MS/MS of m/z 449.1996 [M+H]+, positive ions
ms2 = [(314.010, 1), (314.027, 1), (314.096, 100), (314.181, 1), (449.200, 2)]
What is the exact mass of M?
448.1933
Formula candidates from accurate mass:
C14H28ClF3N8O3 (-0.4 ppm), C25H28N4O2S (-2.2 ppm), C18H33F4N2O2PS (-3.0 ppm), C21H24N10S (+3.8 ppm), C25H33FO2S2 (+3.8 ppm); 98 CHNOPSFCl formulas within 5 ppm
Give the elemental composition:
C25H28N4O2S
Predicted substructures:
amide, thioether, benzene ring, pyridine, pyrimidine
Candidate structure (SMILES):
Cc1cc(C)c(NC(=O)CSc2nc(=O)n(Cc3ccncc3)c3c2CCCC3)c(C)c1
Instrument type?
Orbitrap ID-X
CE:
15% (normalized)
